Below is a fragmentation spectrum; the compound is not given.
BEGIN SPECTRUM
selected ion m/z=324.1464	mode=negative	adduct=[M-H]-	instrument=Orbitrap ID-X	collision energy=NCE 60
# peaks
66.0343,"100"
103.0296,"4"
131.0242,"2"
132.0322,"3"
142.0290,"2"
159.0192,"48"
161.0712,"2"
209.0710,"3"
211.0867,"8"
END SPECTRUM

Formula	C17H19N5O2
Smiles	CC(C)n1nnc2ccc(NC(=O)CCn3cccc3)cc2c1=O
